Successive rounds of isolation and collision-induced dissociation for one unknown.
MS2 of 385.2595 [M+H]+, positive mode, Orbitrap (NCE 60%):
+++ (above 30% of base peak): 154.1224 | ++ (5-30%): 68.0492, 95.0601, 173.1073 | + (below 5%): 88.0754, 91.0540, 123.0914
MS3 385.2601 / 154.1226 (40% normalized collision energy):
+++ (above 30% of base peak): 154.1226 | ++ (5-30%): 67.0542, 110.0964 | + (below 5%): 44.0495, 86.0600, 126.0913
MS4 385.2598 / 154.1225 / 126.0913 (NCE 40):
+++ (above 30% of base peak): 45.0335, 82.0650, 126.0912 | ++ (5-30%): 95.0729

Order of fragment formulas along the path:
C22H33N4O2+, minus C13H17N3O gives C9H16NO+, minus C2H4 gives C7H12NO+
formula	C22H32N4O2
smiles	C(=O)(CC1(N2CCOCC2)CCCC1)N1C2C=C(c3ccnn3C)CC1CC2
